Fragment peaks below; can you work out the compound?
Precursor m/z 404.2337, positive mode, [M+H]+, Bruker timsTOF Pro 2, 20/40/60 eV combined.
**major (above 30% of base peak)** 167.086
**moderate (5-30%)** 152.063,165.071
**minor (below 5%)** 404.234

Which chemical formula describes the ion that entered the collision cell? C25H30N3O2+. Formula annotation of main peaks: 167.086 C13H11+; 165.071 C13H9+. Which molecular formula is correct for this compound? C25H29N3O2. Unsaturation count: 13. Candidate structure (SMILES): CC(NC(=O)CN1CCN(C(c2ccccc2)c2ccccc2)CC1)c1ccco1.
